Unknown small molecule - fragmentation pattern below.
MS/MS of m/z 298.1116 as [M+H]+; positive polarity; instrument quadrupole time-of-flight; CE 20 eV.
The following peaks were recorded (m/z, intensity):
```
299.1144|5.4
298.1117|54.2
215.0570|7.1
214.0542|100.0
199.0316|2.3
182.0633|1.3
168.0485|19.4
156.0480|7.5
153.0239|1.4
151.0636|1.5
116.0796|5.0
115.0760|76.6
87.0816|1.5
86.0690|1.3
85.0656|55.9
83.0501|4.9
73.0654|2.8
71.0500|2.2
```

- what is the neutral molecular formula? C14H19NO4S
- Translate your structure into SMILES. CS(=O)c1cccc(NC(=O)COCC2CCCO2)c1
